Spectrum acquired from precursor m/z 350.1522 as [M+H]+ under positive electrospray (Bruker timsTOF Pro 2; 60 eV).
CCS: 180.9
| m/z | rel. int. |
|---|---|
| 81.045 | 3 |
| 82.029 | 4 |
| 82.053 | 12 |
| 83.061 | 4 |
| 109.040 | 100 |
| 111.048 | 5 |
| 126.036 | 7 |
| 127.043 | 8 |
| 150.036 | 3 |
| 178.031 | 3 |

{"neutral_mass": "349.1438", "formula": "C17H20FN3O4", "groups": "carboxylic acid; amide; benzene ring; pyrazole; aryl fluoride", "smiles": "Cc1nn(C(C)C)cc1C(=O)Nc1ccc(OC(C)C(=O)O)c(F)c1"}
